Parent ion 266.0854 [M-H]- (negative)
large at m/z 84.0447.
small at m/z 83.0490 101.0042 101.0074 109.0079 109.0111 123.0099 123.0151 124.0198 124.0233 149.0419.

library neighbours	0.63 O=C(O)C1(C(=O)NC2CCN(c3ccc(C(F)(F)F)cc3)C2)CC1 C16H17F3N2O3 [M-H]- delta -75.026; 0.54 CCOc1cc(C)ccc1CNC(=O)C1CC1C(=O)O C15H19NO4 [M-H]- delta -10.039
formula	C13H17NO3S
fragments	123.0099 C6H3O3-, 84.0447 C4H6NO-
groups	carboxylic acid, amide, thiophene
smiles	Cc1cc(C(C)NC(=O)C2(C(=O)O)CC2)c(C)s1
name	1-{[1-(2,5-dimethylthiophen-3-yl)ethyl]carbamoyl}cyclopropane-1-carboxylic acid
instrument	Bruker timsTOF Pro 2
collision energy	60 eV
ccs	179.8
